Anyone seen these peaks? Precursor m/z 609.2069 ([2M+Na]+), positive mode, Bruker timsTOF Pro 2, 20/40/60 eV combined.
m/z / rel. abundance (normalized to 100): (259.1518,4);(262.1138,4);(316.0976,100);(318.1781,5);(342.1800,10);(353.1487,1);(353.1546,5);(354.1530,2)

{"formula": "C15H19NO3S"}
